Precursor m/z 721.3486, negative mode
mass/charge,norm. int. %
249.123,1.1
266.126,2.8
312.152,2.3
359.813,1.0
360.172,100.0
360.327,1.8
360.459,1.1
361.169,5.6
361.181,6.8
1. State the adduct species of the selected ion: [2M-H]-
2. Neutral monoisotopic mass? 361.1790
3. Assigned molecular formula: C22H23N3O2
4. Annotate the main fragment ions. 360.172 C22H22N3O2-
5. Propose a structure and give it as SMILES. Cc1ccc(-c2cc(NC(=O)C3CCOCC3)n(-c3ccccc3)n2)cc1
6. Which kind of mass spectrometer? Bruker timsTOF Pro 2
7. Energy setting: 60 eV
8. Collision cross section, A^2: 274.4
